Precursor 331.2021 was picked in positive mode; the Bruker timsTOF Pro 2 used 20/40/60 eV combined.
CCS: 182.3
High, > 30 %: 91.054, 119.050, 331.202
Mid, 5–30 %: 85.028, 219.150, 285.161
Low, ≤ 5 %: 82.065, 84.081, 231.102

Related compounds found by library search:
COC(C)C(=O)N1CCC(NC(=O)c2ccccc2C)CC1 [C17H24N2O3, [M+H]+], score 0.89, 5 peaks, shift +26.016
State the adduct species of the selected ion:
[M+H]+
exact_mass_neutral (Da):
330.1943
Assigned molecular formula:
C19H26N2O3
Key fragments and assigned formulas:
219.150 C13H19N2O+, 119.050 C8H7O+, 91.054 C7H7+
In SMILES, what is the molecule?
CCOC1CC1C(=O)N1CCC(NC(=O)c2ccccc2C)CC1
